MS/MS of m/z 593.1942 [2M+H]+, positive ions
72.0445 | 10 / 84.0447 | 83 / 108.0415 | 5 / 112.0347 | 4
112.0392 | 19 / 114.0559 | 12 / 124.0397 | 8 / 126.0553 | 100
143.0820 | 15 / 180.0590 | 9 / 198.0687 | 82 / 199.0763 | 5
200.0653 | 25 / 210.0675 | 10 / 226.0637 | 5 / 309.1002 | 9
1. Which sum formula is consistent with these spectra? C14H17ClN2O3
2. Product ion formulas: 210.0675 C11H13ClNO+, 198.0687 C10H13ClNO+, 143.0820 C6H11N2O2+, 126.0553 C6H8NO2+, 114.0559 C5H8NO2+, 112.0392 C5H6NO2+, 84.0447 C4H6NO+, 72.0445 C3H6NO+
3. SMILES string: O=C(N1CCOC(c2cccc(Cl)c2)C1)C1(O)CNC1
4. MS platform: Bruker timsTOF Pro 2
5. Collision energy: 60 eV
6. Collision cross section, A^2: 230.1
